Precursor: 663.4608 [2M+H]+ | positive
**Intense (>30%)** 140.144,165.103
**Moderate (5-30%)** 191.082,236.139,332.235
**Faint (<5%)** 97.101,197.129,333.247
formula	C19H29N3O2
precursor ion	C38H59N6O4+
smiles	CCNC(=O)c1cccc(NC(=O)CN(C)C2CCC(C)CC2)c1
instrument	Bruker timsTOF Pro 2
collision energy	60 eV
ccs	268.6
